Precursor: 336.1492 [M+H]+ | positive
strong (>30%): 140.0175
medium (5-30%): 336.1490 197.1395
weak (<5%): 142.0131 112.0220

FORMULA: C15H21N5O2S
SMILES: CC(C)c1n[nH]c(C2CN(C(=O)CCc3cscn3)CCO2)n1
INSTRUMENT: Bruker timsTOF Pro 2
COLLISION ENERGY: 20 eV
CCS: 170.3
